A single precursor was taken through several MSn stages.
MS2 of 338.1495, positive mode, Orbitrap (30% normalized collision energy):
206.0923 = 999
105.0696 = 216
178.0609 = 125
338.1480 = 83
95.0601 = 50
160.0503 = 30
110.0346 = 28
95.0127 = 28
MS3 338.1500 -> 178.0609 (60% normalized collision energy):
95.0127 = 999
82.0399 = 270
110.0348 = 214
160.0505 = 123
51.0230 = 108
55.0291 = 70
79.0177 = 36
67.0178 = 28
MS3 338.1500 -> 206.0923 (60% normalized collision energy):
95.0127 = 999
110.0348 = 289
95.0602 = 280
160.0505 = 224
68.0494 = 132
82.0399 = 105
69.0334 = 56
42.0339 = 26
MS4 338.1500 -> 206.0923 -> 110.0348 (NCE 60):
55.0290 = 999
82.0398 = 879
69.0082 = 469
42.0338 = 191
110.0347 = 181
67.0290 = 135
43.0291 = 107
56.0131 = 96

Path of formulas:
C19H20N3O3+ -(C11H12O)-> C8H8N3O2+
C19H20N3O3+ -(C9H8O)-> C10H12N3O2+
1. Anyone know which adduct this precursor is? [M+H]+
2. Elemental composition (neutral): C19H19N3O3
3. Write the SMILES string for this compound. Cc1ccccc1CC(=O)N1CCC(c2noc(-c3ccco3)n2)C1
